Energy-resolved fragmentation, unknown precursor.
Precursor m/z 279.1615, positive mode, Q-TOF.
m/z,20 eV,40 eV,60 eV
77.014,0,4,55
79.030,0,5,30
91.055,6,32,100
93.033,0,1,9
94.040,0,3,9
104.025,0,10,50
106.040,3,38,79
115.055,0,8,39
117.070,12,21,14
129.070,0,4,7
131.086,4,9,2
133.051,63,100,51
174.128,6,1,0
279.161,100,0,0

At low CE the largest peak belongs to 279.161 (C17H19N4+); by high CE, 91.055 (C7H7+) is largest.
- Give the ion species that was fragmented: [M+H]+
- Fragment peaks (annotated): 133.051 C6H5N4+; 117.070 C9H9+; 115.055 C9H7+; 106.040 C5H4N3+; 104.025 C5H2N3+; 91.055 C7H7+; 79.030 C4H3N2+; 77.014 C4HN2+
- Provide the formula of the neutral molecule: C17H18N4
- Compound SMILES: CC1CC(c2ccccc2)CCN1c1cnc(C#N)cn1
